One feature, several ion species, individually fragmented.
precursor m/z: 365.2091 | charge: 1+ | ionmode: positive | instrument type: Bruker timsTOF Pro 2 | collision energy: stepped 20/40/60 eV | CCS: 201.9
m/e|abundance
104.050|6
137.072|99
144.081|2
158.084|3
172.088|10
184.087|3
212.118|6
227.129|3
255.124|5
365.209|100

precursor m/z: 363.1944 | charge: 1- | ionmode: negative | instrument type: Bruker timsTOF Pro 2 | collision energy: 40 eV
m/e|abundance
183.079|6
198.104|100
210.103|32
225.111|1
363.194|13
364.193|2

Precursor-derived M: 364.2018 from 365.2091 as [M+H]+; 364.2017 from 363.1944 as [M-H]-.
Question: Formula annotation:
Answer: C20H24N6O
Question: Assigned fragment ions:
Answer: from the [M+H]+ precursor, 255.124 C14H15N4O+, 212.118 C13H14N3+, 172.088 C10H10N3+, 137.072 C7H9N2O+, 104.050 C7H6N+
Question: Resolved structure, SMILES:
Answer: CCc1cc(C(=O)N2CCC(c3cc(-c4ccncc4)[nH]n3)CC2)n(C)n1
